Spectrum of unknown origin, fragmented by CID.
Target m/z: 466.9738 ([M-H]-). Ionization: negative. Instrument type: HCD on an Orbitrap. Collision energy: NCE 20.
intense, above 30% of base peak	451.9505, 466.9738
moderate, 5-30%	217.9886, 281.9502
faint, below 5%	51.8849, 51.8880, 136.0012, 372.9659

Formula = C16H12ClF3N2O5S2
Smiles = Clc1cc(OC)cc(OC)c1NS(=O)(=O)c1cc(-c2cc(C(F)(F)F)on2)cs1
